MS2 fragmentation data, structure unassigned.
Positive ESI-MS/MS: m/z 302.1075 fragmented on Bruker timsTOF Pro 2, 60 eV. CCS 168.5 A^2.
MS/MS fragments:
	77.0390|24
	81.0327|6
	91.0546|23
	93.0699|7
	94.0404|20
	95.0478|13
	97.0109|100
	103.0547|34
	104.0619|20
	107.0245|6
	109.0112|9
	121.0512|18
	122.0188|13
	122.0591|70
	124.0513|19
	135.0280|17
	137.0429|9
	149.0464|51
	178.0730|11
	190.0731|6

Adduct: [M+H]+
Neutral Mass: 301.0997
Formula: C14H15N5OS
Smiles: Cn1ncc2c(=O)[nH]c(N3CCCC3c3cccs3)nc21
